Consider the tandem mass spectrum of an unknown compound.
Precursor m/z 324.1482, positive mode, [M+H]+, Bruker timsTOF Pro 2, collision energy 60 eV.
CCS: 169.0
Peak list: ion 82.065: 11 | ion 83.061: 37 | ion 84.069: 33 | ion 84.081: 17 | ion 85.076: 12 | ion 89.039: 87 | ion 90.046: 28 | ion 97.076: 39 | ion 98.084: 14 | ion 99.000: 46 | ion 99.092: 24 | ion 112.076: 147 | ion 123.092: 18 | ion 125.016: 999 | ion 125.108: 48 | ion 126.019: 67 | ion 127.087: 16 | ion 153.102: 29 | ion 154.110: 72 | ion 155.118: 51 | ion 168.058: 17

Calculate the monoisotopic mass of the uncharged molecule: 323.1401
Propose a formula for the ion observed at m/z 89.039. C7H5+
Which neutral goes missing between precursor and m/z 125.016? C9H17N3O2
State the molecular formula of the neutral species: C16H22ClN3O2
What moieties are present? amide, tertiary amine, benzene ring, piperazine, aryl chloride
Tentative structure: NC(=O)C1(N2CCN(Cc3ccccc3Cl)CC2)CCOC1
